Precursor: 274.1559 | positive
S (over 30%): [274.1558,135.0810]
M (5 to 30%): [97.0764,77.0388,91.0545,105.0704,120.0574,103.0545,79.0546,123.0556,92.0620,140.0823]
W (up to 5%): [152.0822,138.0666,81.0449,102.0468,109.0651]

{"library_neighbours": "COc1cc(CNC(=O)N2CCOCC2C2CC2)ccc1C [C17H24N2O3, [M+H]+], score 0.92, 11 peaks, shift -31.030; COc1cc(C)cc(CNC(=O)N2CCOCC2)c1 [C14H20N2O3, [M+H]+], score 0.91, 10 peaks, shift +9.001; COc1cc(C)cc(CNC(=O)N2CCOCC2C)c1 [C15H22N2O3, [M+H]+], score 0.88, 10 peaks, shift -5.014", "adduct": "[M+H]+", "formula": "C15H19N3O2", "fragments": "135.0810 C9H11O+; 97.0764 C5H9N2+; 77.0388 C6H5+", "smiles": "COc1cc(CNC(=O)c2cc(C)nn2C)ccc1C", "instrument": "Bruker timsTOF Pro 2", "collision_energy": "20/40/60 eV combined", "ccs": "175.3"}
